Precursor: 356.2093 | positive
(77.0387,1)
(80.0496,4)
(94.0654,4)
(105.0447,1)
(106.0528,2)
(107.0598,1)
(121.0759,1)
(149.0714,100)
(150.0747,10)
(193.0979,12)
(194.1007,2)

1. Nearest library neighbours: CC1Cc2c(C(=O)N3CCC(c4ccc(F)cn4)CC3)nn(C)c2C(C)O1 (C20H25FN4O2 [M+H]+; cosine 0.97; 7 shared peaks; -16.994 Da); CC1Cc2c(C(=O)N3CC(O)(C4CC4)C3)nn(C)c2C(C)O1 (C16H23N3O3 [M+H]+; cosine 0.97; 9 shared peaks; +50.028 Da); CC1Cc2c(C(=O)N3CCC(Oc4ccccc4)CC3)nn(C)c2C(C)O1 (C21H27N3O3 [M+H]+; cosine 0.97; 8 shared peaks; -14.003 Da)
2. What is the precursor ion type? [M+H]+
3. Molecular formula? C19H25N5O2
4. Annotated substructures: amide; pyridine; piperazine; pyrazole
5. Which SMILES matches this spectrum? CC1Cc2c(C(=O)N3CCN(c4cccnc4)CC3)nn(C)c2C(C)O1
6. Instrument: Bruker timsTOF Pro 2
7. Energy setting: 60 eV
8. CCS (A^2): 192.6
